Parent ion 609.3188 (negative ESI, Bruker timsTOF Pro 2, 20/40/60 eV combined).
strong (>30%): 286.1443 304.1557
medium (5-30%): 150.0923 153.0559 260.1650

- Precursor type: [2M-H]-
- Suggest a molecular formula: C17H23NO4
- What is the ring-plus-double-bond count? 7
- Anyone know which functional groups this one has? carboxylic acid, amide, benzene ring
- Can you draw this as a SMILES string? CCOCc1cccc(NC(=O)C2CCC(C(=O)O)CC2)c1
